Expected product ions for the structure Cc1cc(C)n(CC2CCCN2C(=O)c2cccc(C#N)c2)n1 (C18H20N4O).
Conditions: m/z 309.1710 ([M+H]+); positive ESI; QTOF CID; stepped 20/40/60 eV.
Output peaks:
# >30%
213.103 130.029 102.034
# 5-30%
309.171 116.050
# <5%
143.061 75.023
CCS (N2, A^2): 179.3
